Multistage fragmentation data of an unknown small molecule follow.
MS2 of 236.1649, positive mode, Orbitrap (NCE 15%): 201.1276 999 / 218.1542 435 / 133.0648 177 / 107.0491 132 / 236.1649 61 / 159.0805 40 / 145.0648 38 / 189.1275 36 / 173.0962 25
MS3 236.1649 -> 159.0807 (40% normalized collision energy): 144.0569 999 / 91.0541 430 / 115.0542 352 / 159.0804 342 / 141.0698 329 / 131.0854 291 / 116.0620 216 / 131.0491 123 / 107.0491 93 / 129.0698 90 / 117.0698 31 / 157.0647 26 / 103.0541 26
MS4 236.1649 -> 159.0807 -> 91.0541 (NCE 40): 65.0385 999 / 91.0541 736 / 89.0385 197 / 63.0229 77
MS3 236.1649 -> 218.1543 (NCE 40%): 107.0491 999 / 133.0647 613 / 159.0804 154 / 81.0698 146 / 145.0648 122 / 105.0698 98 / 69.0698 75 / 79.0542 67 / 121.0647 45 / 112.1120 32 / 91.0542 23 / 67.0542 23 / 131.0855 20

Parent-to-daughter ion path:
C14H22NO2+ -(C3H11NO)-> C11H11O+ -(C4H4O)-> C7H7+
C14H22NO2+ -(H2O)-> C14H20NO+
adduct	[M+H]+
formula	C14H21NO2
smiles	NCC(c1ccc(O)cc1)C1(O)CCCCC1
